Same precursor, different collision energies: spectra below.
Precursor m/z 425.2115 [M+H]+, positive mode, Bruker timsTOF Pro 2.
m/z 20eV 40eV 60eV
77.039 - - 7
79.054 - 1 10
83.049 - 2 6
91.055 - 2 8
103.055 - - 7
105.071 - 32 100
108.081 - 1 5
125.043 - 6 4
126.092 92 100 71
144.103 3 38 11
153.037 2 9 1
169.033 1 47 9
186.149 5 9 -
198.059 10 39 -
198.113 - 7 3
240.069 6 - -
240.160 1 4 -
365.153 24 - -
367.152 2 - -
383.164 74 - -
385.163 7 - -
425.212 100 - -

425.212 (C21H33N2O5S+) dominates at low energy and 105.071 (C8H9+) at high energy.
Fragments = 383.164 C18H27N2O5S+; 365.153 C18H25N2O4S+; 198.059 C9H12NO2S+; 169.033 C8H9O2S+; 144.103 C7H14NO2+; 126.092 C7H12NO+; 105.071 C8H9+; 79.054 C6H7+
Formula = C21H32N2O5S
Smiles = Cc1ccc(C)c(S(=O)(=O)NCCC(=O)N2CCCC(CC(=O)OC(C)C)C2)c1
